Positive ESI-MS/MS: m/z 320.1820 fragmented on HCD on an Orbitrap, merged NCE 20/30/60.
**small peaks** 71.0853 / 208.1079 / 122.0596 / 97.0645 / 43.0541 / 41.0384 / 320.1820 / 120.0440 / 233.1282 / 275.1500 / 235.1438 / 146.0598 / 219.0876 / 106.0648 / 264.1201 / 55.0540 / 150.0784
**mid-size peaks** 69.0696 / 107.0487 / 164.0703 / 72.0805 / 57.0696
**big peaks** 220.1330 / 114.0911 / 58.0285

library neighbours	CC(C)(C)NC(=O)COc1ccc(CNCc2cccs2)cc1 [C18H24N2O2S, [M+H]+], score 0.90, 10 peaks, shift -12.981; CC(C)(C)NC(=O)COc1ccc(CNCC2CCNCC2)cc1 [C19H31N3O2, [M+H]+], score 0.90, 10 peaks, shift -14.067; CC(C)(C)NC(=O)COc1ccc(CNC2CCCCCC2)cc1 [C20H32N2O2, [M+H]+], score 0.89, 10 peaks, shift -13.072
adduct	[M+H]+
formula	C14H21N7O2
precursor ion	C14H22N7O2+
smiles	CC(C)(C)NC(=O)COc1ccc(CNn2nnnc2N)cc1
